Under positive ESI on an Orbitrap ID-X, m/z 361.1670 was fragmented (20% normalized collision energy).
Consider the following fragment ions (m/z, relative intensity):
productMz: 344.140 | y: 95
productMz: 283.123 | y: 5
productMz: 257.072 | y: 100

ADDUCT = [M+NH4]+
FORMULA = C18H18FN3O3
PRECURSOR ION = C18H22FN4O3+
NEUTRAL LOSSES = H3N (ammonia from the adduct) to 344.140
SMILES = Cc1ccc(NC(=O)c2ccc(F)cn2)cc1C(=O)N1CCOCC1
NAME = 5-fluoro-N-[4-methyl-3-(morpholine-4-carbonyl)phenyl]pyridine-2-carboxamide
